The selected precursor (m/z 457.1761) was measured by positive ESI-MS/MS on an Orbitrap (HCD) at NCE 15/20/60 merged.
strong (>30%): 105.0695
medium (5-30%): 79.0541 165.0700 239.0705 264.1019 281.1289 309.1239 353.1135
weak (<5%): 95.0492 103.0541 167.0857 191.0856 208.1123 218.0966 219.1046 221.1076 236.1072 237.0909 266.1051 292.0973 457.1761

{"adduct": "[M+H]+", "neutral_mass": "456.1685", "candidate_formulas": "C27H24N2O5 (+0.7 ppm), C28H20N6O (-2.3 ppm), C30H23F3O (-2.8 ppm), C18H30ClFN2O8 (+3.0 ppm), C16H26F2N4O9 (+4.5 ppm); 129 CHNOPSFCl formulas within 5 ppm", "formula": "C27H24N2O5", "class": "Benzenoids > Benzene and substituted derivatives > Biphenyls and derivatives", "smiles": "Cc1noc(-c2ccc(-c3ccc(CC(=O)O)cc3)cc2)c1NC(=O)OC(C)c1ccccc1"}
